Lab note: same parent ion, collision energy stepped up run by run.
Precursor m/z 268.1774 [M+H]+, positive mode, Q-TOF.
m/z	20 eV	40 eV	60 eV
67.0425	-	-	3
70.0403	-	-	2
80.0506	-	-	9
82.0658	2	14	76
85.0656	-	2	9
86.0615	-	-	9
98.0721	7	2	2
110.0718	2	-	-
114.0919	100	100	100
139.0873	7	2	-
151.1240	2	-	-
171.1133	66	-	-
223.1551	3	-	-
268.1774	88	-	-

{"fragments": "171.1133 C8H15N2O2+, 114.0919 C6H12NO+, 82.0658 C5H8N+", "formula": "C12H21N5O2", "smiles": "CCn1nncc1CN1CCCC1(COC)C(N)=O"}
